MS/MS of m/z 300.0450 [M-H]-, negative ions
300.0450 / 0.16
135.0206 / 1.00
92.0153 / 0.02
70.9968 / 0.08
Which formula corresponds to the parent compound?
C14H11N3O3S
How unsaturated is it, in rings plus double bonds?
11
Write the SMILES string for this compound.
Cc1sc(-c2ccco2)nc1C(=O)Nc1ncccc1O
Instrument:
Bruker timsTOF Pro 2
Energy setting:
20/40/60 eV combined
CCS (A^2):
169.0
